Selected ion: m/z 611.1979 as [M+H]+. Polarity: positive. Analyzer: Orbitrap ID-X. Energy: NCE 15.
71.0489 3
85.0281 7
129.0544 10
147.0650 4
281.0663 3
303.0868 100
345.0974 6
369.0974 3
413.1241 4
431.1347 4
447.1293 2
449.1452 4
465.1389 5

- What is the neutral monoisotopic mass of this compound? 610.1898
- Elemental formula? C28H34O15
- Fragment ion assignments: 465.1389 C22H25O11+, 449.1452 C22H25O10+, 413.1241 C22H21O8+, 345.0974 C18H17O7+, 303.0868 C16H15O6+, 147.0650 C6H11O4+, 129.0544 C6H9O3+, 85.0281 C4H5O2+
- Biosynthetic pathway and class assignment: Shikimates and Phenylpropanoids / Flavonoids / Flavanones
- What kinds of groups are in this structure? ketone; phenol; alcohol; methoxy; glycoside; benzene ring
- Structure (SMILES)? COc1ccc(C2CC(=O)c3c(O)cc(OC4OC(CO)C(O)C(O)C4OC4OC(C)C(O)C(O)C4O)cc3O2)cc1O
- Proper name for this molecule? Neohesperidin
- Common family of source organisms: Rutaceae
